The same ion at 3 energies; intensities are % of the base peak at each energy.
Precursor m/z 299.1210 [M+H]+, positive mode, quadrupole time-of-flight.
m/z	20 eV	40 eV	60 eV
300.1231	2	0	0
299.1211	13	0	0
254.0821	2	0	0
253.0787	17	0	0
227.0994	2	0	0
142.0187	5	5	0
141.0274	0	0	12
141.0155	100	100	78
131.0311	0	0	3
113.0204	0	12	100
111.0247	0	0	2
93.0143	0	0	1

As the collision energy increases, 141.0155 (C7H3F2O+) gives way to 113.0204 (C6H3F2+) as the dominant ion.
1. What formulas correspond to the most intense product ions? 253.0787 C12H11F2N2O2+; 141.0155 C7H3F2O+; 113.0204 C6H3F2+
2. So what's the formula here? C14H16F2N2O3
3. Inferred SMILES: C(=O)(c1ccc(F)cc1F)N1CCN(C(=O)OCC)CC1
